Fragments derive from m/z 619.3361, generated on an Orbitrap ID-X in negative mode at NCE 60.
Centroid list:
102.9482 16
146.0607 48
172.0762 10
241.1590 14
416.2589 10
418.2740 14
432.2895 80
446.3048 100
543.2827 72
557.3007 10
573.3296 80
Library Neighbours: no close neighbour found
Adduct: [M+HCOO]-
Formula: C33H45F3N2O3
Fragments: 573.3296 C33H44F3N2O3-; 446.3048 C28H39F3N-; 432.2895 C27H37F3N-
Name: CDDO-dhTFEA
Smiles: CC1(C)CCC2(C(=O)NCC(F)(F)F)CCC3(C)C(C(=O)CC4C5(C)C=C(C#N)C(=O)C(C)(C)C5CCC43C)C2C1
